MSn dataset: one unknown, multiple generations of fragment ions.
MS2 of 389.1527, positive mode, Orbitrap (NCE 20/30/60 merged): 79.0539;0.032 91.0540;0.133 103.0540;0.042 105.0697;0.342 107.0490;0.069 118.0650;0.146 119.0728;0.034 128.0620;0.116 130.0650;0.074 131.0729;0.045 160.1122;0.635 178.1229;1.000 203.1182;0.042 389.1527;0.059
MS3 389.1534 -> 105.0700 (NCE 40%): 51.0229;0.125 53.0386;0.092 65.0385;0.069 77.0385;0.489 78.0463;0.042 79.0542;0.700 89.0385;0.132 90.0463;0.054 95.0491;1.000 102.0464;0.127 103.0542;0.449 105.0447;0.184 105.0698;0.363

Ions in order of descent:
C20H25N2O4S+ -(C12H16N2O4S)-> C8H9+
ADDUCT	[M+H]+
FORMULA	C20H24N2O4S
SMILES	CC1CN(C(=O)NCc2ccc(S(C)(=O)=O)cc2)CC(c2ccccc2)O1
